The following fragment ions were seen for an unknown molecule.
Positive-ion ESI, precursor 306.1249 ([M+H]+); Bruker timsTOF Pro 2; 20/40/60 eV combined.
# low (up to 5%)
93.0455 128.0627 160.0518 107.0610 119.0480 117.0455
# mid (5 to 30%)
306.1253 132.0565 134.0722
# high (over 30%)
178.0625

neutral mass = 305.1164
precursor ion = C18H16N3O2+
fragments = 178.0625 C8H8N3O2+; 134.0722 C7H8N3+; 132.0565 C7H6N3+
formula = C18H15N3O2
rdbe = 13
groups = ester; benzene ring; pyridine; imidazole; alkyne
name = 1-phenylbut-3-yn-2-yl 3-methyl-3H-imidazo[4,5-b]pyridine-6-carboxylate
smiles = C#CC(Cc1ccccc1)OC(=O)c1cnc2c(c1)ncn2C
